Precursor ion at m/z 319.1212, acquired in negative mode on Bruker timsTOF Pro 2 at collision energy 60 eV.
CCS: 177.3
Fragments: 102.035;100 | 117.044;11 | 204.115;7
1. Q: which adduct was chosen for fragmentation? [M-H]-
2. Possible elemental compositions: C10H20F4N4OS (-2.9 ppm), C18H16N4O2 (+3.6 ppm), C13H22FN2O4P (-5.1 ppm), C15H26ClO3P (-7.3 ppm); 51 CHNOPSFCl formulas within 10 ppm
3. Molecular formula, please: C18H16N4O2
4. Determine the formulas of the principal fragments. 117.044 C7H5N2-, 102.035 C7H4N-
5. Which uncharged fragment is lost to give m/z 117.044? C11H10N2O2
6. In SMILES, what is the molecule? c1ccc(CN2CCNC2=O)c(NC(=O)c2ccc(C#N)cc2)c1
7. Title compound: 4-cyano-N-{2-[(2-oxoimidazolidin-1-yl)methyl]phenyl}benzamide
